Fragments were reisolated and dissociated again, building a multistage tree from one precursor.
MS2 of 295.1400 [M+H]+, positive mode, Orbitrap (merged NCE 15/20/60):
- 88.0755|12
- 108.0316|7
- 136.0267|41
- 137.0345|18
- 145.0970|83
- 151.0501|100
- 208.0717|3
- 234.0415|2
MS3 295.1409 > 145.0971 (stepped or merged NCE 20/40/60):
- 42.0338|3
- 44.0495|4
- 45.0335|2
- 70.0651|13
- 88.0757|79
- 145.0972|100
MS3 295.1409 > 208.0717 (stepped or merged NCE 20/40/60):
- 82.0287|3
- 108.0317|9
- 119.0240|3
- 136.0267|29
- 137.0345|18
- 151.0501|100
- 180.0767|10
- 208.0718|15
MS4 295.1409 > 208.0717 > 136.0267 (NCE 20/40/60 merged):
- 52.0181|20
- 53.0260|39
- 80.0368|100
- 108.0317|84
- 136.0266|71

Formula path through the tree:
C13H19N4O4+ -(C7H6N2O2)-> C6H13N2O2+
C13H19N4O4+ -(C4H9NO)-> C9H10N3O3+ -(C3H6NO)-> C6H4N2O2+
formula	C13H18N4O4
smiles	COc1ccc(NC(=O)NCC(=O)N2CCOCC2)cn1
